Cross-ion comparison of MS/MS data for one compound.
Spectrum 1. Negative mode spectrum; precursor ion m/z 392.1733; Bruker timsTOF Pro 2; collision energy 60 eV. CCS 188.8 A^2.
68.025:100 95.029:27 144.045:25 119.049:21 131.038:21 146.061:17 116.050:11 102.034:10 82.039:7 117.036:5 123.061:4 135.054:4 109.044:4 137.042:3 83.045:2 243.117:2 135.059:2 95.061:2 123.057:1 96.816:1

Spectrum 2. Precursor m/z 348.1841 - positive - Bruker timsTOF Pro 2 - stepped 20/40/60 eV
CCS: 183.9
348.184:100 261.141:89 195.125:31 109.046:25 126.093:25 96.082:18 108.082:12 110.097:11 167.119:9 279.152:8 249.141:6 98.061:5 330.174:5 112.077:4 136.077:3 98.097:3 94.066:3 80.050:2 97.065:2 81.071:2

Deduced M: 347.1751 from 392.1733 as [M+HCOO]-; 347.1768 from 348.1841 as [M+H]+.
{"formula": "C17H22FN5O2", "fragments": "from the [M+H]+ precursor, 261.141 C15H18FN2O+, 126.093 C7H12NO+, 110.097 C7H12N+, 109.046 C7H6F+, 96.082 C6H10N+", "name": "N-[(2-fluorophenyl)methyl]-2-{3-hydroxy-3-[(1H-1,2,3-triazol-1-yl)methyl]piperidin-1-yl}acetamide", "smiles": "c1ccc(F)c(CNC(=O)CN2CCCC(O)(Cn3ccnn3)C2)c1"}
